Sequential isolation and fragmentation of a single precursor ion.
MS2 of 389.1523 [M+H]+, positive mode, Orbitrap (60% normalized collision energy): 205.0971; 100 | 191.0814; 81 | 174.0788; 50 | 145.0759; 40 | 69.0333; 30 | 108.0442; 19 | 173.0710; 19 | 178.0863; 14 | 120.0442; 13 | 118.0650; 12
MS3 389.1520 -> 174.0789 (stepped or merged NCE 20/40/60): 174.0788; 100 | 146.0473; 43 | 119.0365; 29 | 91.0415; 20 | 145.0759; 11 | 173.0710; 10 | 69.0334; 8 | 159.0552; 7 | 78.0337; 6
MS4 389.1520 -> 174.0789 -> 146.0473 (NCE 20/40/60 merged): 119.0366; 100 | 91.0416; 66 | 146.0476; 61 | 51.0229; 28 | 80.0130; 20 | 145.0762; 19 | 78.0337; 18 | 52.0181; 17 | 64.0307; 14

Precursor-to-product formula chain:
C20H25N2O4S+ -(C10H15O3S)-> C10H10N2O+ -(C2H4)-> C8H6N2O+
Question: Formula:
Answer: C20H24N2O4S
Question: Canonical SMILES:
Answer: COc1ccc(NS(=O)(=O)c2c(C)cc(C)cc2C)cc1N1CCCC1=O
